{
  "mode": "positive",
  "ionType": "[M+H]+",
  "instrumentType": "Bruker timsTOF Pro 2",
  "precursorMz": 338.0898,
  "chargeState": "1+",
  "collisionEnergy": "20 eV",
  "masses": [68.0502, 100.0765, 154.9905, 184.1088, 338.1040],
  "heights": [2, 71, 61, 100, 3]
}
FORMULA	C15H16ClN3O4
GROUPS	amide; phenol; methoxy; benzene ring; pyrrolidine; aryl chloride
SMILES	COC1CC(c2nc(C)no2)N(C(=O)c2ccc(Cl)cc2O)C1
NAME	5-chloro-2-[(2R,4S)-4-methoxy-2-(3-methyl-1,2,4-oxadiazol-5-yl)pyrrolidine-1-carbonyl]phenol
